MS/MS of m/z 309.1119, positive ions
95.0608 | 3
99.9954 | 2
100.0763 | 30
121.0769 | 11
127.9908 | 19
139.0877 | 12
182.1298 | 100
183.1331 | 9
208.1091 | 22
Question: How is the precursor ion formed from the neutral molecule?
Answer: [M+H]+
Question: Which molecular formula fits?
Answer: C14H17ClN4O2
Question: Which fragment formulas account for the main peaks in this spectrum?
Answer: 208.1091 C10H14N3O2+; 182.1298 C9H16N3O+; 139.0877 C7H11N2O+; 127.9908 C5H3ClNO+; 121.0769 C7H9N2+; 100.0763 C5H10NO+
Question: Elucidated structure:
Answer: Cc1cnn(CC2CN(C(=O)c3cc(Cl)c[nH]3)CCO2)c1
Question: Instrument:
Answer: Bruker timsTOF Pro 2
Question: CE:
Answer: 40 eV
Question: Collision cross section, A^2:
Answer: 170.1
